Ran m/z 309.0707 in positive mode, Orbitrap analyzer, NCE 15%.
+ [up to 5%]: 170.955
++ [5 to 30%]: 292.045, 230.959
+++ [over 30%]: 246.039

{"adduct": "[M+NH4]+", "formula": "C11H11F2NO4S", "precursor_ion": "C11H15F2N2O4S+", "rdbe": "6", "groups": "carboxylic acid; sulfonamide; benzene ring; pyrrolidine; aryl fluoride", "smiles": "O=C(O)C1CCCN1S(=O)(=O)c1c(F)cccc1F"}
